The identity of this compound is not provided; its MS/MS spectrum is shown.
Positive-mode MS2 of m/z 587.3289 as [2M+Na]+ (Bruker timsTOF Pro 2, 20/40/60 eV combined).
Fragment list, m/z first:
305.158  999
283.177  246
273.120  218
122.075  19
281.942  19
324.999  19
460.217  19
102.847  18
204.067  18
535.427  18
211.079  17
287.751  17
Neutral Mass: 282.1692
Precursor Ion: C26H44N8NaO6+
Fragments: 305.158 C13H22N4NaO3+
Formula: C13H22N4O3
Rdbe: 5
Groups: carboxylic acid, amide
Smiles: Cc1n[nH]c(CC(=O)NCC(CC(=O)O)CC(C)C)n1
